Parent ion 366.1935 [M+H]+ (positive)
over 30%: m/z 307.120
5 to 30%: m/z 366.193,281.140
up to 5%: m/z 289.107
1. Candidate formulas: C20H23N5O2 (+2.9 ppm), C14H25F2N5O4 (-3.4 ppm), C16H28FNO7 (+3.4 ppm), C15H21F2N9 (-7.1 ppm), C13H28FN7S2 (+8.4 ppm); 39 CHNOPSFCl formulas within 10 ppm
2. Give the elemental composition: C20H23N5O2
3. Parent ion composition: C20H24N5O2+
4. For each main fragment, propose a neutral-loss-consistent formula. 307.120 C17H15N4O2+; 281.140 C16H17N4O+
5. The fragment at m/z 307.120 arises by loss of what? C3H9N
6. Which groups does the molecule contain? amide; nitrile; benzene ring; pyrazole
7. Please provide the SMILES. CC(C)NC(=O)c1cnn2c1CC(CNC(=O)c1ccc(C#N)cc1)CC2
8. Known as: 5-{[(4-cyanophenyl)formamido]methyl}-N-(propan-2-yl)-4H,5H,6H,7H-pyrazolo[1,5-a]pyridine-3-carboxamide
9. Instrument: Bruker timsTOF Pro 2
10. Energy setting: 20 eV
11. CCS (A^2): 193.9
